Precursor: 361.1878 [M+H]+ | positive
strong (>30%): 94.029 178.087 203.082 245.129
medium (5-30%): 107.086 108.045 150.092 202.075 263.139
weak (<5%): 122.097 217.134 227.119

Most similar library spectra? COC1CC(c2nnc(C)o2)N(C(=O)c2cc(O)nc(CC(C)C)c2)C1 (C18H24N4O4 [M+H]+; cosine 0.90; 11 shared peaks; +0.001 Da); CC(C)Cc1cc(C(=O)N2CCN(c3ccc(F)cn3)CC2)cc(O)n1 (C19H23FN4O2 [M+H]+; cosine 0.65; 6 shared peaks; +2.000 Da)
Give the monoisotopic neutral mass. 360.1798
Which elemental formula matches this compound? C18H24N4O4
Interpreted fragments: 263.139 C14H19N2O3+; 245.129 C14H17N2O2+; 203.082 C11H11N2O2+; 202.075 C11H10N2O2+; 178.087 C10H12NO2+; 150.092 C9H12NO+; 108.045 C6H6NO+; 94.029 C5H4NO+
Structural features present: amide, alcohol, pyridine, pyrrolidine
Proposed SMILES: CCc1nnc(C2CC(O)CN2C(=O)c2cc(O)nc(CC(C)C)c2)o1
MS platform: Bruker timsTOF Pro 2
CE: 40 eV
Collision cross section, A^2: 191.8
